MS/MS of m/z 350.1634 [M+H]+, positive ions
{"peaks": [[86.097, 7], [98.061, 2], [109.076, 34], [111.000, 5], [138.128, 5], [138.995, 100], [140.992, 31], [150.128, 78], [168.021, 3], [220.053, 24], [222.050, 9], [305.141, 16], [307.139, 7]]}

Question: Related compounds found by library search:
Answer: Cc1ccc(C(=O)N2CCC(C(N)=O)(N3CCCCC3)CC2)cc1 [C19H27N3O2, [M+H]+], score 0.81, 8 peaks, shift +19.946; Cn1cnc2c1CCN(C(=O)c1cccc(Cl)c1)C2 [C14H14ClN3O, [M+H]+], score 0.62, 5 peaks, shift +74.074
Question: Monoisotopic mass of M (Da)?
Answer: 349.1557
Question: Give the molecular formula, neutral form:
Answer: C18H24ClN3O2
Question: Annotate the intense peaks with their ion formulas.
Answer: 150.128 C10H16N+; 138.995 C7H4ClO+; 109.076 C6H9N2+
Question: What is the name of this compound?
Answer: 1'-(2-chlorobenzoyl)-[1,4'-bipiperidine]-4'-carboxamide
Question: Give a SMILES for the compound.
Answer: NC(=O)C1(N2CCCCC2)CCN(C(=O)c2ccccc2Cl)CC1
Question: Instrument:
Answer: Bruker timsTOF Pro 2
Question: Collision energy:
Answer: 40 eV
Question: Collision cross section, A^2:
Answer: 180.3
